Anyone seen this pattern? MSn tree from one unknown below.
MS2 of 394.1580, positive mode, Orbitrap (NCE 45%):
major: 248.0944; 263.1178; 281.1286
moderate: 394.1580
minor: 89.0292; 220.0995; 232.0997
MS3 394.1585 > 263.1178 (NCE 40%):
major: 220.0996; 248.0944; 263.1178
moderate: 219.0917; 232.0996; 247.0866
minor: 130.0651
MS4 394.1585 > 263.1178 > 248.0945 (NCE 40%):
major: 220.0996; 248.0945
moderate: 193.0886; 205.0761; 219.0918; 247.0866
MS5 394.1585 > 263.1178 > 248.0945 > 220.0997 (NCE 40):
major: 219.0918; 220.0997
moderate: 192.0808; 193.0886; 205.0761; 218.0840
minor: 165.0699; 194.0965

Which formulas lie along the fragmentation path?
C22H24N3O2S+ -(C5H9NOS)-> C17H15N2O+ -(CH3)-> C16H12N2O+ -(CO)-> C15H12N2+
Question: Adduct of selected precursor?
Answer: [M+H]+
Question: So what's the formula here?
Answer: C22H23N3O2S
Question: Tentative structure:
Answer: COc1cccc(Nc2cc(C(=O)N3CCSCC3)nc3ccc(C)cc23)c1
Question: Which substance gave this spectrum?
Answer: N-(3-METHOXYPHENYL)-6-METHYL-2-(THIOMORPHOLINE-4-CARBONYL)QUINOLIN-4-AMINE
